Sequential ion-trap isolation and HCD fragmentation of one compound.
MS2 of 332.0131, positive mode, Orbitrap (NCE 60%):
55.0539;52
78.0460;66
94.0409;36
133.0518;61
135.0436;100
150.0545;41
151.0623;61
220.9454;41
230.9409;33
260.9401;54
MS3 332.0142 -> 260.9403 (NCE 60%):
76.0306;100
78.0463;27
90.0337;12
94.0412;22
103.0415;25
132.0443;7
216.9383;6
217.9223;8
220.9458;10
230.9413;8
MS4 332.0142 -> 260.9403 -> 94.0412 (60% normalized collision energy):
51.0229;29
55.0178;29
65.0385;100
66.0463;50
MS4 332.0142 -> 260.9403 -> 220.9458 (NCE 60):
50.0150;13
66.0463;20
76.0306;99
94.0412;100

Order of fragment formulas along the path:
C12H15INO2+ -(C4H9N)-> C8H6IO2+ -(C2O)-> C6H6IO+
{"adduct": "[M+H]+", "formula": "C12H14INO2", "smiles": "COc1cccc(C2=NC(C)(C)CO2)c1I"}
